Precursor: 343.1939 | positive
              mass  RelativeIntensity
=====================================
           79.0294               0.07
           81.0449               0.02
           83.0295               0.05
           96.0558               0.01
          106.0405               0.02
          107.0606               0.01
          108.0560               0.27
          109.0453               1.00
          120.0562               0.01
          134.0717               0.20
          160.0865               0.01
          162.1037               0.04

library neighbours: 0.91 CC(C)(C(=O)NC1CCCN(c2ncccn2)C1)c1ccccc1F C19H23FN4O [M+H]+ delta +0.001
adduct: [M+H]+
neutral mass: 342.1856
formula: C19H23FN4O
fragments: 134.0717 C7H8N3+, 109.0453 C7H6F+, 108.0560 C5H6N3+, 79.0294 C4H3N2+
rdbe: 10
smiles: CC(Cc1ccccc1F)C(=O)NC1CCN(c2ncccn2)CC1
name: 3-(2-fluorophenyl)-2-methyl-N-[1-(pyrimidin-2-yl)piperidin-4-yl]propanamide
instrument: Bruker timsTOF Pro 2
collision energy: 60 eV
ccs: 172.8
